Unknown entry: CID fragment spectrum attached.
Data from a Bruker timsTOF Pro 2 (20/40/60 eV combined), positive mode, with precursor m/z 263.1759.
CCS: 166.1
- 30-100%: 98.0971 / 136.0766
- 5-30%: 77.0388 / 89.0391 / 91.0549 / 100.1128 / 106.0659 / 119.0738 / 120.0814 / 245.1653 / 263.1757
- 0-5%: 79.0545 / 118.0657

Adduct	[M+H]+
Formula	C15H22N2O2
Groups	amide, alcohol, aniline nitrogen, benzene ring
Smiles	O=C(CNc1cccc(CO)c1)N1CCCCCC1
